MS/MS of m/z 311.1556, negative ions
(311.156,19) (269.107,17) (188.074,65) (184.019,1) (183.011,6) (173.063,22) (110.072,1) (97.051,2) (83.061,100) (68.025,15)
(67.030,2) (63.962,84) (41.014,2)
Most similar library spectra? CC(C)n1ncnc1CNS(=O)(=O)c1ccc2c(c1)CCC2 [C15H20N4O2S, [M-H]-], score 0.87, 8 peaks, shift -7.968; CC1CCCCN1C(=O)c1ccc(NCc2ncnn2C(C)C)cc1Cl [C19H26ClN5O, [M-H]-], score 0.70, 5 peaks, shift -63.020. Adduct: [M-H]-. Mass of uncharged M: 312.1620. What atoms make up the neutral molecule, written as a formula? C14H24N4O2S. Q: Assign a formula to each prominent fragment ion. 183.011 C6H5N3O2S-. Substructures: sulfonamide. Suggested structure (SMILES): CC(C)n1ncnc1CNS(=O)(=O)CC12CCC(CC1)C2. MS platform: Orbitrap ID-X. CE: NCE 45%.
